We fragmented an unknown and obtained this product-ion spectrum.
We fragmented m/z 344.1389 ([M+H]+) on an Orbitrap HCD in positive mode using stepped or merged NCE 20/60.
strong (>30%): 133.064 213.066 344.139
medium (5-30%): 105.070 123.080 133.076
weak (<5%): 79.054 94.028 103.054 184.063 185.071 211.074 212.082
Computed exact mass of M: 343.1321
What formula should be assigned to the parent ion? C21H18N3O2+
Which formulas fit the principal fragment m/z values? 133.064 C9H9O+; 105.070 C8H9+
m/z 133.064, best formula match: C9H9O+
Neutral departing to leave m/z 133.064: C12H9N3O
Empirical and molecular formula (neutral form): C21H17N3O2
How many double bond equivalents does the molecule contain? 15
Functional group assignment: amide; benzene ring; pyridine
Molecule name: 3,5-dimethyl-N-[4-([1,3]oxazolo[4,5-b]pyridin-2-yl)phenyl]benzamide
Putative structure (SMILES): Cc1cc(C)cc(C(=O)Nc2ccc(-c3nc4ncccc4o3)cc2)c1
